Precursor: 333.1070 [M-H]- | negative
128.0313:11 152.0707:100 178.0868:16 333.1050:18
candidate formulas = C17H19FN2O2S (-2.5 ppm), C11H24ClFN2O4S (+4.0 ppm), C15H18F4N2S (+4.8 ppm); 38 CHNOPSFCl formulas within 5 ppm
formula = C17H19FN2O2S
precursor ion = C17H18FN2O2S-
fragments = 152.0707 C8H10NO2-
groups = methoxy, aniline nitrogen, benzene ring, aryl fluoride
smiles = S=C(NCCc1ccc(F)cc1)Nc1cc(OC)cc(OC)c1
instrument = Orbitrap ID-X
collision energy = 30% (normalized)
